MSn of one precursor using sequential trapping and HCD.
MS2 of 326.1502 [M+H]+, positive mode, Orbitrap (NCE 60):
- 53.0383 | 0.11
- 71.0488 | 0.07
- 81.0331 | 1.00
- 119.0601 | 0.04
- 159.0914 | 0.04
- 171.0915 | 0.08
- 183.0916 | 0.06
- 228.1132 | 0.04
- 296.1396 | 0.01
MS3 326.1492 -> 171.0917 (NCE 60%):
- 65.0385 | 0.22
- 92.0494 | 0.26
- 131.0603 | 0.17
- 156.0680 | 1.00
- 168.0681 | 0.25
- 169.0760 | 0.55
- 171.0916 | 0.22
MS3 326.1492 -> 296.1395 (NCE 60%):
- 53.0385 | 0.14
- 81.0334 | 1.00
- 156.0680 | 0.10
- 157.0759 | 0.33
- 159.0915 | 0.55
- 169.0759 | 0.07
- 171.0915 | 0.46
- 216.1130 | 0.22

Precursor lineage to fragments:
C18H20N3O3+ -(C7H9NO3)-> C11H11N2+
C18H20N3O3+ -(CH2O)-> C17H18N3O2+
Elemental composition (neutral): C18H19N3O3. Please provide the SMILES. O=C(Cn1c(C2CCCO2)nc2ccccc21)NCc1ccco1.
